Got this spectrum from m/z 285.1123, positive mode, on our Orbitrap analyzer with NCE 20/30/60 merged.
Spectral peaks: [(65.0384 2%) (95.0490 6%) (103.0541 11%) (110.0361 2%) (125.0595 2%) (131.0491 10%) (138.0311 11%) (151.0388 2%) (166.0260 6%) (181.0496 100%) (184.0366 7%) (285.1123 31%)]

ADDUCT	[M+H]+
FORMULA	C17H16O4
NP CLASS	Shikimates and Phenylpropanoids; Flavonoids
NAME	Flavokawain b
SMILES	c1cccc(C=CC(=O)c2c(O)cc(OC)cc2OC)c1
REPORTED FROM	Piper methysticum, Piper majusculum, Persicaria ferruginea, Alpinia zerumbet and 11 more
